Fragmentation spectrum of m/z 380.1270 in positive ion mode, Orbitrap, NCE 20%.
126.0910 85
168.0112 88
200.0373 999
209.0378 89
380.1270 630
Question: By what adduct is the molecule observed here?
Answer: [M+H]+
Question: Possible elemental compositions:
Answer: C17H21N3O5S (-1.2 ppm), C10H24ClF2N7S2 (+1.6 ppm), C9H20ClF2N7O5 (+3.9 ppm), C14H22FN3O6S (-4.2 ppm); 59 CHNOPSFCl formulas within 5 ppm
Question: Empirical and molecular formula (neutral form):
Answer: C17H21N3O5S
Question: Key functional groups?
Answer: ester, amide, sulfone, methoxy, aniline nitrogen, benzene ring
Question: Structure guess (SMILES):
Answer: COC(=O)CN1N=C(C(=O)N2CCCCCC2)S(=O)(=O)c2ccccc21
Question: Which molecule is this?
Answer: METHYL [3-(1-AZEPANYLCARBONYL)-4,4-DIOXIDO-1H-4,1,2-BENZOTHIADIAZIN-1-YL]ACETATE
